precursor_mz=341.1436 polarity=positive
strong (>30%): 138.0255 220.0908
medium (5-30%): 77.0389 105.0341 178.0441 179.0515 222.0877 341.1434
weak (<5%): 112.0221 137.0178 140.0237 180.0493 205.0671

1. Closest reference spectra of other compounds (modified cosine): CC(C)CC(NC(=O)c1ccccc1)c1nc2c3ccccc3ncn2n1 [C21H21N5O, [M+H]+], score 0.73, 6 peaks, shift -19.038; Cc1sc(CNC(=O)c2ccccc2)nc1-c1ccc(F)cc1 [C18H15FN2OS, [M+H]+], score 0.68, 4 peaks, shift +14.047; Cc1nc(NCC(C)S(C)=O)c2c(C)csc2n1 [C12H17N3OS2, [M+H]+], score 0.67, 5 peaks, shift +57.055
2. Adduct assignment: [M+H]+
3. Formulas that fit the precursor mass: C19H26Cl2O (+0.7 ppm), C18H20N4OS (+1.6 ppm), C16H22FN2O3P (+3.3 ppm), C15H26F2O2S2 (+6.2 ppm), C12H22ClF5N2O (+6.6 ppm); 60 CHNOPSFCl formulas within 10 ppm
4. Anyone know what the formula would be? C18H20N4OS
5. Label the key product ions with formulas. 220.0908 C11H14N3S+; 178.0441 C8H8N3S+; 105.0341 C7H5O+; 77.0389 C6H5+
6. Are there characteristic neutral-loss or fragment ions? 105.0341 = benzoyl; 77.0389 = phenyl
7. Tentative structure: CCCC(NC(=O)c1ccccc1)c1nc(-c2cnn(C)c2)cs1
8. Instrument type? Bruker timsTOF Pro 2
9. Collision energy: 20/40/60 eV combined
10. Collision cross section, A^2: 184.8
